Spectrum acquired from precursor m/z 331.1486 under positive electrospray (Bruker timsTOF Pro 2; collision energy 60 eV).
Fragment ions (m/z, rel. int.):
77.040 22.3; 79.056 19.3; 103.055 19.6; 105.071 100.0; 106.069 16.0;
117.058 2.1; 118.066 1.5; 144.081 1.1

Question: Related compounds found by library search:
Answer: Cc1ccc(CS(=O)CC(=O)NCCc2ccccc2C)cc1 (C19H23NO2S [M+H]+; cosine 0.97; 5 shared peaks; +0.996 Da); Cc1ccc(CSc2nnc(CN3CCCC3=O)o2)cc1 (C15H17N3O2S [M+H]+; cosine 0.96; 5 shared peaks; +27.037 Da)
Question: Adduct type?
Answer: [M+H]+
Question: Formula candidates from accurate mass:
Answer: C10H24ClFN6OS (+2.5 ppm), C12H21F3N2O5 (+3.2 ppm), C18H22N2O2S (+3.4 ppm), C8H20F2N8O2S (+4.6 ppm), C10H21ClF2N6O2 (+9.3 ppm); 57 CHNOPSFCl formulas within 10 ppm
Question: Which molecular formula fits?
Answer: C18H22N2O2S
Question: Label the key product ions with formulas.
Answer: 106.069 C4H12NS+, 105.071 C8H9+, 103.055 C8H7+, 79.056 C6H7+, 77.040 C6H5+
Question: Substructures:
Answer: sulfonamide, benzene ring, pyridine
Question: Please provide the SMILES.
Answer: c1(CS(=O)(=O)NCC2(c3ccccn3)CCC2)ccccc1C
